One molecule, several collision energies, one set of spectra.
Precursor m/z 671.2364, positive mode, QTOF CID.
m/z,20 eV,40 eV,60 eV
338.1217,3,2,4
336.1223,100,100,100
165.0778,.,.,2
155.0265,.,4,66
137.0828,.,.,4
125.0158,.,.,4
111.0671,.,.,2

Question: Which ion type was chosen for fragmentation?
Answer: [2M+H]+
Question: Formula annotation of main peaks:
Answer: 336.1223 C15H19ClN5O2+; 155.0265 C8H8ClO+
Question: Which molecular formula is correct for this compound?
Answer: C15H18ClN5O2
Question: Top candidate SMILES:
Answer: COc1cc(Cl)ccc1CNC(=O)C1Cn2c(C)nnc2CN1
